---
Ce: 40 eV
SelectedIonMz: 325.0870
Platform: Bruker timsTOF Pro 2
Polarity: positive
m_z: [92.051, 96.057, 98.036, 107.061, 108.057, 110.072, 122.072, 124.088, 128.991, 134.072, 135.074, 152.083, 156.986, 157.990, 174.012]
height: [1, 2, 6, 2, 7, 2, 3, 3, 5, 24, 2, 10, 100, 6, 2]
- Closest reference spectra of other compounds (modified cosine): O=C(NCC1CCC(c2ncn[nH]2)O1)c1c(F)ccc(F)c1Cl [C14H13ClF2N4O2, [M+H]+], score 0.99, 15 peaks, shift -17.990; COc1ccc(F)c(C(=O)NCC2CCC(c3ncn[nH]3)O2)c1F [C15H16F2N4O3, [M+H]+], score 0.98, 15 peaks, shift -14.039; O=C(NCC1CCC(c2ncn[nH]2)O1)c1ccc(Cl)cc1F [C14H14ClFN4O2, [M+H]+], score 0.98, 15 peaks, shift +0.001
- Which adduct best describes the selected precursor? [M+H]+
- Formula: C14H14ClFN4O2
- Connectivity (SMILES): O=C(NCC1CCC(c2ncn[nH]2)O1)c1c(F)cccc1Cl
